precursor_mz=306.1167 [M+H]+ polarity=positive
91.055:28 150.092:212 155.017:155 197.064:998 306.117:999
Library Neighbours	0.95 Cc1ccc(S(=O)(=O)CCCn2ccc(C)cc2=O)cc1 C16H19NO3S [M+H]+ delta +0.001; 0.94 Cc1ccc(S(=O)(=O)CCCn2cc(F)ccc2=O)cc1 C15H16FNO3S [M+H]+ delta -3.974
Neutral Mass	305.1086
Candidate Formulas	C16H19NO3S (+2.8 ppm), C14H21F2NS2 (+3.5 ppm), C10H20N5O2PS (+6.2 ppm); 38 CHNOPSFCl formulas within 10 ppm
Formula	C16H19NO3S
Smiles	Cc1ccc(S(=O)(=O)CCCn2cccc(C)c2=O)cc1
Name	3-methyl-1-[3-(4-methylbenzenesulfonyl)propyl]-1,2-dihydropyridin-2-one
Instrument	Bruker timsTOF Pro 2
Collision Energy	20 eV
Ccs	168.1
